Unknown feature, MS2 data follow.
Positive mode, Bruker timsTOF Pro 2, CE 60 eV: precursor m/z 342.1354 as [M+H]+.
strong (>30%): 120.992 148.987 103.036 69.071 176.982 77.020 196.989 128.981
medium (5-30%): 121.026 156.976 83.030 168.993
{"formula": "C14H22F3NO3S", "name": "1,1-dioxo-N-[(2,2,3,3-tetramethylcyclopropyl)methyl]-4-(trifluoromethyl)-1lambda6-thiolane-3-carboxamide", "smiles": "FC(F)(F)C1CS(=O)(=O)CC1C(=O)NCC1C(C)(C)C1(C)C"}
